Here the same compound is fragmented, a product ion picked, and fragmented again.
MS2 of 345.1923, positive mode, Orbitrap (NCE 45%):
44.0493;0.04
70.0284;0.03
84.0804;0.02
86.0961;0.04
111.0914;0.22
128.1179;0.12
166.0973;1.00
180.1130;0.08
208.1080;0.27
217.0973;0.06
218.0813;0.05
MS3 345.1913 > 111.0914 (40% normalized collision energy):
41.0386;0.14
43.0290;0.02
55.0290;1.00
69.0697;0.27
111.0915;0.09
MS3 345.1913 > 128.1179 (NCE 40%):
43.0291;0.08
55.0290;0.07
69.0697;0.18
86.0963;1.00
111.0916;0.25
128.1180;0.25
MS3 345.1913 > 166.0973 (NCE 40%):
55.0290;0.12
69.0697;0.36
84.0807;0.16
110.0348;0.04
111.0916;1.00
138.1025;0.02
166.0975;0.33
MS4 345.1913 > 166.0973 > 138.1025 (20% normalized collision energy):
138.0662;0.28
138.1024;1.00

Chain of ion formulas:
C18H25N4O3+ -(C12H14N2O3)-> C6H11N2+
C18H25N4O3+ -(C12H11NO3)-> C6H14N3+
C18H25N4O3+ -(C10H13NO2)-> C8H12N3O+ -(CO)-> C7H12N3+
Question: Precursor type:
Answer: [M+H]+
Question: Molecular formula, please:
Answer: C18H24N4O3
Question: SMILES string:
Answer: CCOc1ccc(NC(=O)C2CC(=O)NC(N3CCCCC3)=N2)cc1
